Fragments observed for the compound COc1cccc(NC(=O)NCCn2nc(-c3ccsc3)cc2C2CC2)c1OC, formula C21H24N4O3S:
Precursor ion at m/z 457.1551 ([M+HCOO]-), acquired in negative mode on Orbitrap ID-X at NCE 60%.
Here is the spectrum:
MAJOR [above 30% of base peak]: 44.998; 122.024; 137.048; 189.049 [C10H9N2S-]
MODERATE [5-30%]: 152.071 [C8H10NO2-]
